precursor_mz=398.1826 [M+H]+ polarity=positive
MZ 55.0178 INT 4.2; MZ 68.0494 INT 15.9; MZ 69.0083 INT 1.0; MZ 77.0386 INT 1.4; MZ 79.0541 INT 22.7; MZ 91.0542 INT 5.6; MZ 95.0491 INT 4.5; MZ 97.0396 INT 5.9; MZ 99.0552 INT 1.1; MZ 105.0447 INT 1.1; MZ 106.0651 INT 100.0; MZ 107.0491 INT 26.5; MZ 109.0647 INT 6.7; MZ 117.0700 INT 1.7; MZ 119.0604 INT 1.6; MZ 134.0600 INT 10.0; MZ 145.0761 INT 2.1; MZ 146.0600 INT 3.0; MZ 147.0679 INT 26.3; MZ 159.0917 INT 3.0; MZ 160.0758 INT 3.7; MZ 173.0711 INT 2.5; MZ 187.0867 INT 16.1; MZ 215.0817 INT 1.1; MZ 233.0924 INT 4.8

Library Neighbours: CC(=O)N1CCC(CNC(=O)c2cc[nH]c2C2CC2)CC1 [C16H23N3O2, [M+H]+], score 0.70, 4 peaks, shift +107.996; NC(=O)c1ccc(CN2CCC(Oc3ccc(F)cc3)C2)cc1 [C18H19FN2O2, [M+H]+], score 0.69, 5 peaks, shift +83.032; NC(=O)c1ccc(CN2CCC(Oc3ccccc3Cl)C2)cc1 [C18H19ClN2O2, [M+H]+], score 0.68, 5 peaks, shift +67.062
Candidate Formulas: C10H27ClF3N9S (+0.6 ppm), C20H23N5O4 (+0.8 ppm), C16H28FNO9 (+1.3 ppm), C17H30ClF2N3OS (-3.3 ppm), C17H29F2NO5S (+4.7 ppm); 44 CHNOPSFCl formulas within 5 ppm
Formula: C20H23N5O4
Precursor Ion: C20H24N5O4+
Groups: amide; lactam; alcohol; benzene ring; pyrrolidine
Smiles: CCc1nnc(C2CC(O)CN2C(=O)C2=NN(c3cccc(C)c3)C(=O)CC2)o1
Instrument: Orbitrap ID-X
Collision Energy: NCE 60
